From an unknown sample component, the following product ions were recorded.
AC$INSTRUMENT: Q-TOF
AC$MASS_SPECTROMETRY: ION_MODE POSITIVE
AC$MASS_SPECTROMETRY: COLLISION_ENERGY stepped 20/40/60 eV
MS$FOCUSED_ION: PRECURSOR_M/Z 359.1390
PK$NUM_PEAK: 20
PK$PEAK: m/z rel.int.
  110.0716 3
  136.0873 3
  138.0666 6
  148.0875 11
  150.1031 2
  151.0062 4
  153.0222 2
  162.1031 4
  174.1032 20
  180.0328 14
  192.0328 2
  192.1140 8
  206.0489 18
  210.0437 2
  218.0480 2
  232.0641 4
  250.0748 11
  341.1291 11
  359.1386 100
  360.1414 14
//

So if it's [M+H]+, the molecule itself is 359.1390 - 1.0073 = 358.1317 Da.
92 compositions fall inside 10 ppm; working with C17H19ClN6O (+2.3 ppm; RDBE 11).
Assigned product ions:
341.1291 C17H18ClN6+, loss of water (H2O)
250.0748 C12H13ClN3O+, loss of C5H7N3
206.0489 C10H9ClN3+, loss of C7H11N3O
192.1140 C10H14N3O+, loss of C7H6ClN3
180.0328 C8H7ClN3+, loss of C9H13N3O
174.1032 C10H12N3+, loss of C7H8ClN3O
162.1031 C9H12N3+, loss of C8H8ClN3O
148.0875 C8H10N3+, loss of C9H10ClN3O
138.0666 C6H8N3O+, loss of C11H12ClN3
Q: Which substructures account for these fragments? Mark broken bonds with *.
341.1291 *C(CCC(*)c1nc(C2CC2)n[nH]1)CNc1ncc(Cl)c(C)c1C#N
250.0748 *C1CCC(CNc2ncc(Cl)c(C)c2C#N)O1
206.0489 *CC(*)CNc1ncc(Cl)c(C)c1C#N
192.1140 *CC1CCC(c2nc(C3CC3)n[nH]2)O1
Identified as C1(c2n[nH]c(C3CCC(CNc4ncc(Cl)c(C)c4C#N)O3)n2)CC1 (molecular formula C17H19ClN6O).
